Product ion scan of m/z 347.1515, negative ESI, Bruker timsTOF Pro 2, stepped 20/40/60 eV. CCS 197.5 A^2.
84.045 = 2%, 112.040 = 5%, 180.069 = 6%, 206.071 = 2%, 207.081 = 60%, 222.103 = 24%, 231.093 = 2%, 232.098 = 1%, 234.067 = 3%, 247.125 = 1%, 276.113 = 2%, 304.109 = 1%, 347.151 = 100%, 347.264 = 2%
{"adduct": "[M-H]-", "neutral_mass": "348.1586", "candidate_formulas": "C20H20N4O2 (+0.4 ppm), C14H26Cl2N6 (-2.4 ppm), C16H29Cl2F3 (-3.1 ppm); 60 CHNOPSFCl formulas within 10 ppm", "formula": "C20H20N4O2", "fragments": "234.067 C14H8N3O-, 222.103 C14H12N3-, 112.040 C5H6NO2-", "smiles": "CN1CC(C(=O)Nc2ccc(-c3nc4ccccc4n3C)cc2)CC1=O"}
